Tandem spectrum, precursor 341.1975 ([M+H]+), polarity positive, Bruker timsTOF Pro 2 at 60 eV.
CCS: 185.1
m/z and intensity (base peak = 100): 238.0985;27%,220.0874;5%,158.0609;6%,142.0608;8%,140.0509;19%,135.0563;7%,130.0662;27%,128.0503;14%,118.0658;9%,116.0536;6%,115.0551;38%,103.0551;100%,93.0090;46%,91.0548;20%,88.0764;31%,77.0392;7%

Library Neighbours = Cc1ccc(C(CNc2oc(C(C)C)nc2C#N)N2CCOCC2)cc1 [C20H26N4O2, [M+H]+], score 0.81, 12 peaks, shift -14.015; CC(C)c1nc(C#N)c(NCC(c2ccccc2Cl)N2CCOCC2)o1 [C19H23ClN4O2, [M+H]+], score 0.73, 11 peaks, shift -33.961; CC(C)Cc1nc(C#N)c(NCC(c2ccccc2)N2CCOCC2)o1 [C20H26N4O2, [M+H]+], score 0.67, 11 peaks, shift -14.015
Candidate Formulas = C19H24N4O2 (+0.9 ppm), C17H29N2O3P (-4.0 ppm), C13H29ClN4O4 (+7.3 ppm); 38 CHNOPSFCl formulas within 10 ppm
Formula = C19H24N4O2
Smiles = CC(C)c1nc(C#N)c(NCC(c2ccccc2)N2CCOCC2)o1
